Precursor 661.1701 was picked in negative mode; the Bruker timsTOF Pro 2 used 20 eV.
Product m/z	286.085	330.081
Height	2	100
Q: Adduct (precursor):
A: [2M-H]-
Q: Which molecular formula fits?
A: C17H17NO4S
Q: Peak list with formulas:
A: 330.081 C17H16NO4S-
Q: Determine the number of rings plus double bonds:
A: 10
